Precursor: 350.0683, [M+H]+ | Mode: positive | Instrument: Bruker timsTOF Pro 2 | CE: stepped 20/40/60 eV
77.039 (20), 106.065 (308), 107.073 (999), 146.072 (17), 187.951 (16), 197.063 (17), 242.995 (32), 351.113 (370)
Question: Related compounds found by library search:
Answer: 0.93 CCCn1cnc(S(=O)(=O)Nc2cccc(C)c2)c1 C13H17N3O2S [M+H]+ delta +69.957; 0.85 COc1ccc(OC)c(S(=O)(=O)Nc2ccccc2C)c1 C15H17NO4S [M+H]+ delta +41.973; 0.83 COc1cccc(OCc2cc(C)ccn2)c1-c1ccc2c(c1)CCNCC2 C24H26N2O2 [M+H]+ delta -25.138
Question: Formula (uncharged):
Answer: C16H15NO6S
Question: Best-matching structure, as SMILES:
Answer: N(c1ccc(C)cc1)S(=O)(=O)c1cc2c(c(C(=O)O)c1)OCCO2
